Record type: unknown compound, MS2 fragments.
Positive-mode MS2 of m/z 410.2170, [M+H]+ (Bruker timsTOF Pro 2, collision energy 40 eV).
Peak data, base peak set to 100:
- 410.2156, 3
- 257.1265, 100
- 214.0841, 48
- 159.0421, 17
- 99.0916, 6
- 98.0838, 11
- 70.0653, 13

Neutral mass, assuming [M+H]+: 410.2170 - 1.0073 = 409.2097 Da.
Formula: C20H26F3N5O, +1.9 ppm, RDBE 9 (one of 67 candidates at 10 ppm).
Major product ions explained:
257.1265 C13H16F3N2+, loss of C7H11N3O
214.0841 C11H11F3N+, loss of C9H16N4O
159.0421 C8H6F3+, loss of C12H21N5O
98.0838 C5H10N2+, loss of C15H17F3N3O
70.0653 C4H8N+, loss of C16H19F3N4O
Candidate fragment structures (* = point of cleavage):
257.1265 *CN1CCN(Cc2ccc(C(F)(F)F)cc2)CC1
159.0421 *Cc1ccc(C(F)(F)F)cc1
Hence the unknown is C(C(=O)Nc1c(C)nn(C)c1C)N1CCN(Cc2ccc(C(F)(F)F)cc2)CC1, corresponding to C20H26F3N5O.
